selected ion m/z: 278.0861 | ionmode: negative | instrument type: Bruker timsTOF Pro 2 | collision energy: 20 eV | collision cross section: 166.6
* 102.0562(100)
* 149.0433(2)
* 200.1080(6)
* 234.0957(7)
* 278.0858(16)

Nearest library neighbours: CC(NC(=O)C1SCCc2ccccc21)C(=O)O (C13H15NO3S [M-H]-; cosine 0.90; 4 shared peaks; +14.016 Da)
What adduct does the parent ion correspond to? [M-H]-
What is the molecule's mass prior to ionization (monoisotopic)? 279.0929
What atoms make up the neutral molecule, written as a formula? C14H17NO3S
Parent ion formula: C14H16NO3S-
In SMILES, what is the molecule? CC(C(=O)O)N(C)C(=O)C1SCCc2ccccc21
